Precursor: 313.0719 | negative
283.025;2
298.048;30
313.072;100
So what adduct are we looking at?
[M-H]-
What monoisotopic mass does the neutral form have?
314.0790
MolecularFormula:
C17H14O6
Assign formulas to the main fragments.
298.048 C16H10O6-
Compound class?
Phenylpropanoids and polyketides > Flavonoids
Write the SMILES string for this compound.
COc1ccc(-c2oc3cc(O)cc(O)c3c(=O)c2OC)cc1
Substance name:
Ermanin
Reported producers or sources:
Tanacetum microphyllum, Agnorhiza bolanderi and 7 more
Which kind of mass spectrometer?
Orbitrap ID-X
Collision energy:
NCE 20
